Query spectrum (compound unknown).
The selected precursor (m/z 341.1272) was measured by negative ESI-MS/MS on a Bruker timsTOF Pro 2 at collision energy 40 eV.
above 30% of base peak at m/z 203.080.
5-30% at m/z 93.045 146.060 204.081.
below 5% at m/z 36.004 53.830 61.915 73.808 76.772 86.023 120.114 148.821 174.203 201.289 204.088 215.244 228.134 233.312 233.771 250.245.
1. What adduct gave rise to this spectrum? [M-H]-
2. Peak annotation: 146.060 C9H8NO-
3. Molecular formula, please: C17H18N4O4
4. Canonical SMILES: Cc1ccc(NC(=O)Cn2c(=O)c(C#N)cn(CCO)c2=O)c(C)c1
